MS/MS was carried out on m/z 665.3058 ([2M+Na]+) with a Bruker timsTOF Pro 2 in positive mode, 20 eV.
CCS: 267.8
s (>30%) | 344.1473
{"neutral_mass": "321.1576", "formula": "C17H23NO5", "fragments": "344.1473 C17H23NNaO5+"}
